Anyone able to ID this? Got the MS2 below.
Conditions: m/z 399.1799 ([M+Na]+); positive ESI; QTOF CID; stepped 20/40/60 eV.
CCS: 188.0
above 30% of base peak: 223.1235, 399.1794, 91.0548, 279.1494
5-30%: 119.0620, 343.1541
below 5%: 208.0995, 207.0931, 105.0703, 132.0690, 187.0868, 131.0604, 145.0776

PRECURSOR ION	C22H24N4NaO2+
FRAGMENTS	343.1541 C19H20N4NaO+, 279.1494 C18H19N2O+, 223.1235 C15H15N2+, 91.0548 C7H7+
DIAGNOSTIC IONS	91.0548 = benzyl/tropylium
FORMULA	C22H24N4O2
RDBE	13
GROUPS	lactam, aniline nitrogen, benzene ring
SMILES	CCc1nc(CN2CC(C)C(=O)N(Cc3ccccc3)c3ccccc32)no1
